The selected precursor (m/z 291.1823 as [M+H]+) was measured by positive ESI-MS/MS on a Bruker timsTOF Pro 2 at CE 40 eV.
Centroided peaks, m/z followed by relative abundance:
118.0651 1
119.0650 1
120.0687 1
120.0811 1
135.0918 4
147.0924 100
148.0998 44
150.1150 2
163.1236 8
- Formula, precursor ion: C15H23N4O2+
- Which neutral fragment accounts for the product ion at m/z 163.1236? C5H8N2O2
- Provide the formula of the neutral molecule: C15H22N4O2
- Count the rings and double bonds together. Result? 7
- What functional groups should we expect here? methoxy, aniline nitrogen, benzene ring
- Connectivity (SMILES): COC(C)c1noc(CN(C)c2ccccc2N(C)C)n1
- State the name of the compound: N1-{[3-(1-methoxyethyl)-1,2,4-oxadiazol-5-yl]methyl}-N1,N2,N2-trimethylbenzene-1,2-diamine
